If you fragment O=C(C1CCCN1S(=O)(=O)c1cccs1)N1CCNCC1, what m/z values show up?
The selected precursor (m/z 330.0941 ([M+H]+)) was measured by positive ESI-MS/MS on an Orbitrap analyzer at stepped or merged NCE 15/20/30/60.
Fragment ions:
146.957:999[C4H3O2S2+] 330.094:625[C13H20N3O3S2+] 216.015:561[C8H10NO2S2+] 98.990:255 82.995:36[C4H3S+] 246.091:26[C9H16N3O3S+] 70.065:25[C4H8N+] 55.018:23[C3H3O+] 87.091:20[C4H11N2+]
